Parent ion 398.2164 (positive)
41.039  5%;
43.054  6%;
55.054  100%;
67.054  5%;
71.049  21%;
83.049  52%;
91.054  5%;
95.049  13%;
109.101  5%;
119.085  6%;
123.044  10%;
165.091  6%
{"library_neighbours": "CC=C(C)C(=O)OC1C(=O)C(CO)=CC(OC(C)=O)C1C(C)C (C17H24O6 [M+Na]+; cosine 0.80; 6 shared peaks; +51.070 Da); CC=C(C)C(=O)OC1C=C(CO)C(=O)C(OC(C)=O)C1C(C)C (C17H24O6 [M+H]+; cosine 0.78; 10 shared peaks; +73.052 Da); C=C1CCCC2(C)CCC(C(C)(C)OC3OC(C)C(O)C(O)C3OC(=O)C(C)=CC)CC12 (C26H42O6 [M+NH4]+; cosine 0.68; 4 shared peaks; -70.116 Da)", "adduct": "[M+NH4]+", "neutral_mass": "380.1835", "candidate_formulas": "C20H28O7 (-2.4 ppm), C12H20F4N10 (+4.5 ppm), C16H29F5O2S (+4.6 ppm); 37 CHNOPSFCl formulas within 5 ppm", "formula": "C20H28O7", "rdbe": "7", "class": "Lipids and lipid-like molecules > Prenol lipids > Monoterpenoids", "groups": "ester; ketone; alcohol", "smiles": "CC=C(C)C(=O)OC1C=C(CO)C(=O)C(OC(=O)C(C)=CCO)C1C(C)C", "reported_from": "Sphaeranthus confertifolius", "instrument": "Orbitrap ID-X", "collision_energy": "NCE 60%"}
